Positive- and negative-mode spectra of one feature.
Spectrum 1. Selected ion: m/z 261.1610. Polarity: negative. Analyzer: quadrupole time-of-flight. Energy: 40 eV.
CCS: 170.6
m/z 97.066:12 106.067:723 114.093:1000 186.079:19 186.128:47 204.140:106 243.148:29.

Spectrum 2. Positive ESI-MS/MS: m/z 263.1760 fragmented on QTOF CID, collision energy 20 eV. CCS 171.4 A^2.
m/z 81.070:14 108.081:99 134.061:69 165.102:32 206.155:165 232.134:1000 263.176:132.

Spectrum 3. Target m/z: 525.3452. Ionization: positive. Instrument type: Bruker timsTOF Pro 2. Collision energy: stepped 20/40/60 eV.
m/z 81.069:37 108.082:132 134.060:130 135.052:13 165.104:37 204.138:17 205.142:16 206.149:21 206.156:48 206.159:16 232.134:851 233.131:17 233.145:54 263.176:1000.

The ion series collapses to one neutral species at 262.1683 from 261.1610 as [M-H]-; 262.1687 from 263.1760 as [M+H]+; 262.1690 from 525.3452 as [2M+H]+.
Neutral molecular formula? C15H22N2O2. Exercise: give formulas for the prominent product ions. from the [M-H]- precursor, 204.140 C13H18NO-; 186.128 C13H16N-; 114.093 C6H12NO-; 106.067 C7H8N-. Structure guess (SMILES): CNC(=O)c1cccc(NC(=O)CCC(C)C)c1C.
